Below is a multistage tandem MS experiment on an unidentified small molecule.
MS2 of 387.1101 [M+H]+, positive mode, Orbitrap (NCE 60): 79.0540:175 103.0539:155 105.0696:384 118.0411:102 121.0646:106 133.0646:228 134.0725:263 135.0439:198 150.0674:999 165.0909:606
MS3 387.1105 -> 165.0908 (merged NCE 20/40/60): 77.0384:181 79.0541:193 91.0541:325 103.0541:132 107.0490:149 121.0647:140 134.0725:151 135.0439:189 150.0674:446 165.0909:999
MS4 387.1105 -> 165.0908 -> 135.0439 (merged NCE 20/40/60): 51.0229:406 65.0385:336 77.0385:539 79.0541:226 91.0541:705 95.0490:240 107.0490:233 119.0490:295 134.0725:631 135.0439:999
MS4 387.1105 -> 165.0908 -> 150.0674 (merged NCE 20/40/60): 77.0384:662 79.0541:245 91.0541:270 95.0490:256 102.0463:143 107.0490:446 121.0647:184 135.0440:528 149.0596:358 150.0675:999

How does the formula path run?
C20H20ClN2O4+ -(C10H7ClN2O2)-> C10H13O2+ -(C2H6)-> C8H7O2+
C20H20ClN2O4+ -(C10H7ClN2O2)-> C10H13O2+ -(CH3)-> C9H10O2+
formula	C20H19ClN2O4
smiles	COc1ccc(CCNC(=O)c2cc(-c3ccccc3Cl)on2)cc1OC
